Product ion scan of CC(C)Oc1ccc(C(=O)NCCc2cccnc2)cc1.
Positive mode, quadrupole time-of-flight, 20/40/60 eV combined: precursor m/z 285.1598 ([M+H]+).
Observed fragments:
```
106.0654=100% C7H8N+
285.1605=43% C17H21N2O2+
78.0337=8% C5H4N+
77.0384=6% C6H5+
121.0287=5% C7H5O2+
79.0542=3% C6H7+
243.1131=2% C14H15N2O2+
```
Collision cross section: 176.7
